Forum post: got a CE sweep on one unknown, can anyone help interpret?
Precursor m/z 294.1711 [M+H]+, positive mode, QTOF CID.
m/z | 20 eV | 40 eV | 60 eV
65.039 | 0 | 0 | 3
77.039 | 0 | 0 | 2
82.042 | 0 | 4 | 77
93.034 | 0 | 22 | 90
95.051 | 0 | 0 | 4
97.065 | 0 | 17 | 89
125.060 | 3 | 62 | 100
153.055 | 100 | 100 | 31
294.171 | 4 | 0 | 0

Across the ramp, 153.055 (C8H9O3+) is the base peak at the low end and 125.060 (C7H9O2+) at the high end.
1. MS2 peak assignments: 153.055 C8H9O3+, 125.060 C7H9O2+, 97.065 C6H9O+, 93.034 C6H5O+, 82.042 C5H6O+
2. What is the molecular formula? C16H23NO4
3. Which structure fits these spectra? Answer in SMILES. COC(=O)c1oc(CN(CC2CCOC2)C2CC2)cc1C
